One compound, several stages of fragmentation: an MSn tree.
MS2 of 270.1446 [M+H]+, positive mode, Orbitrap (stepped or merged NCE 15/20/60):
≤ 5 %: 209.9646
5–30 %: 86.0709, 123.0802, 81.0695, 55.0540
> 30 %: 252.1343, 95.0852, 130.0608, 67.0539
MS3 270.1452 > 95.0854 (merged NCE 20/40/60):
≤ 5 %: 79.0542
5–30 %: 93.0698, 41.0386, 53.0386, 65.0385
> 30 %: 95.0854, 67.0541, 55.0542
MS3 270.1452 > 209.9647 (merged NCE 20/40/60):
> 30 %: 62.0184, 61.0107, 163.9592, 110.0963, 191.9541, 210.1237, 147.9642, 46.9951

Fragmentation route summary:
C12H20N3O4+ -(C5H9N3O4)-> C7H11+
1. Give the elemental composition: C12H19N3O4
2. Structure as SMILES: O=C(CC1(O)CCCCC1)NCCc1nc(=O)o[nH]1
